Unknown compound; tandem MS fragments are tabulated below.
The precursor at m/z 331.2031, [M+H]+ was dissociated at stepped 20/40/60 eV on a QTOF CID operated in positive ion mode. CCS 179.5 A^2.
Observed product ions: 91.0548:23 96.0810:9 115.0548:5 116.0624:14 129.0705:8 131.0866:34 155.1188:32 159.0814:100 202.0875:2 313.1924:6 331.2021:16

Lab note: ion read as [M+H]+, so M = 331.2031 - 1.0073 = 330.1958 Da.
Considering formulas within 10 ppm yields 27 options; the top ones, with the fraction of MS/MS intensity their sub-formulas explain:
C10H28FN6O3P +4.1 ppm, 61%
C19H26N2O3 +4.5 ppm, 100%
C24H26O -7.7 ppm, 79%
C16H28ClFN4 -8.6 ppm, 63%
In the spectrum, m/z 155.1188 is attributed to C8H15N2O+ from C19H26N2O3, which C24H26O cannot reproduce.
Best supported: C19H26N2O3, mass error +4.5 ppm, RDBE 8.
Consistent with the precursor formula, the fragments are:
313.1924 C19H25N2O2+, loss of water (H2O)
159.0814 C11H11O+, loss of C8H16N2O2
155.1188 C8H15N2O+, loss of C11H12O2
131.0866 C10H11+, loss of C9H16N2O3
129.0705 C10H9+, loss of C9H18N2O3
116.0624 C9H8+, loss of C10H19N2O3
115.0548 C9H7+, loss of C10H20N2O3
96.0810 C6H10N+, loss of C13H17NO3
91.0548 C7H7+, loss of C12H20N2O3; benzyl/tropylium
The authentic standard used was 2-[3-hydroxy-1-(7-methyl-2,3-dihydro-1H-indene-4-carbonyl)piperidin-3-yl]-N-methylacetamide, C19H26N2O3, SMILES CNC(=O)CC1(O)CCCN(C(=O)c2ccc(C)c3c2CCC3)C1.
